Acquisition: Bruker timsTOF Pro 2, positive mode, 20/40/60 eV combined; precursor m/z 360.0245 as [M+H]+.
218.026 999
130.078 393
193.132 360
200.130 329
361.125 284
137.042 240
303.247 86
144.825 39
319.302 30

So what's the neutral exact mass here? 359.0168
Formula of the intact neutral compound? C14H15BrFNO4
Resolved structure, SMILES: O=C(O)CN(C(=O)c1cc(F)cc(Br)c1)C1CCOCC1
